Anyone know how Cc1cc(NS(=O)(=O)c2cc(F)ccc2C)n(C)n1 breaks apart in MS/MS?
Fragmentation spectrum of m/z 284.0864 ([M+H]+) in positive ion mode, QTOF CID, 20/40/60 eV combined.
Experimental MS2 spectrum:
284.087 / 90 C12H15FN3O2S+
111.079 / 38
110.072 / 100 C5H8N3+
83.061 / 9 C4H7N2+
